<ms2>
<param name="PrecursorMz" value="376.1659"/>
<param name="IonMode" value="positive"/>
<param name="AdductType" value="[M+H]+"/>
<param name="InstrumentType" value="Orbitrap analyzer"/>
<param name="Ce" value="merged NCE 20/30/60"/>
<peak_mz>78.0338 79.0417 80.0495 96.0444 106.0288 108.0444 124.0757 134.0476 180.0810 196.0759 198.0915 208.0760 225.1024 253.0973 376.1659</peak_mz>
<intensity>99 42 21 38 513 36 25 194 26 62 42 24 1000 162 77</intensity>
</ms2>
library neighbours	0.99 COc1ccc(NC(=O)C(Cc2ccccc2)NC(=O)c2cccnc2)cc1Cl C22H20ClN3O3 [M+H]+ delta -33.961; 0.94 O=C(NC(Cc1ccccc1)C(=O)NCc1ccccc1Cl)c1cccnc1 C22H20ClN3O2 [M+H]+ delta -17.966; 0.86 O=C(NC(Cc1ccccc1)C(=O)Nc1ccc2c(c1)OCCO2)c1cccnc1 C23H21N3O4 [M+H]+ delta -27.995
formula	C22H21N3O3
smiles	COc1ccc(NC(=O)C(Cc2ccccc2)NC(=O)c2cccnc2)cc1
